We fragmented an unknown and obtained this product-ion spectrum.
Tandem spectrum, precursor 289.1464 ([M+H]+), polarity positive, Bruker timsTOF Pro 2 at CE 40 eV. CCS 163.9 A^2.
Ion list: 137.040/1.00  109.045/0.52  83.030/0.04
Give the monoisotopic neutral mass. 288.1386
Which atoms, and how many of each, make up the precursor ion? C15H18FN4O+
Main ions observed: 137.040 C8H6FO+; 109.045 C7H6F+
m/z 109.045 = C7H6F+
Name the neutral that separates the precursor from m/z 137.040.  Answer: C7H12N4
Which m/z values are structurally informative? 109.045 = fluorobenzyl
Which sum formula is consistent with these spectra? C15H17FN4O
Rings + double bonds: 9
Structural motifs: amide; benzene ring; piperidine; aryl fluoride
Compound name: 1-(4-fluoro-2-methylbenzoyl)-2-(1H-1,2,4-triazol-3-yl)piperidine
Translate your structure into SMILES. Cc1cc(F)ccc1C(=O)N1CCCCC1c1nc[nH]n1
